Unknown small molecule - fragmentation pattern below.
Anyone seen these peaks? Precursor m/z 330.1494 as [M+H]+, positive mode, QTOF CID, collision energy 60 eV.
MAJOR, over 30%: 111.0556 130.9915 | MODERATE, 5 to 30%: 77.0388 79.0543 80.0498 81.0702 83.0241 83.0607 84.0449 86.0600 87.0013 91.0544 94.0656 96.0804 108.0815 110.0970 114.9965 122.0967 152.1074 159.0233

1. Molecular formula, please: C14H23N3O4S
2. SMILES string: CCn1nccc1S(=O)(=O)N1CCOCC1C1CCCC1O
